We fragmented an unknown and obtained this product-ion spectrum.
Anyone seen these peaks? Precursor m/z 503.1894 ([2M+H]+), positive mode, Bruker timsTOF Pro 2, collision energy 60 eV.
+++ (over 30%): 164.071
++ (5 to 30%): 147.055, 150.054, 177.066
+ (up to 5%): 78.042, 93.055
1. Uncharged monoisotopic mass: 251.0906
2. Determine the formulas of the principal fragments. 177.066 C9H9N2O2+, 164.071 C9H10NO2+, 150.054 C8H8NO2+, 147.055 C8H7N2O+
3. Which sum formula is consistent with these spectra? C11H13N3O4
4. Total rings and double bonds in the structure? 7
5. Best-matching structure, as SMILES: COC(=O)c1cccc(NCC(=O)NC(N)=O)c1
